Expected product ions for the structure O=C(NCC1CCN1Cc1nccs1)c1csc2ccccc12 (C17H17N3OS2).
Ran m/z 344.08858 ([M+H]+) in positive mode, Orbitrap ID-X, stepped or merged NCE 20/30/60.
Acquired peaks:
344.08885 8 C17H18N3OS2+
230.06376 20 C13H12NOS+
167.06390 24 C8H11N2S+
161.00564 27 C9H5OS+
127.03240 90 C5H7N2S+
116.01634 19
98.00572 100 C4H4NS+
82.06500 9 C5H8N+
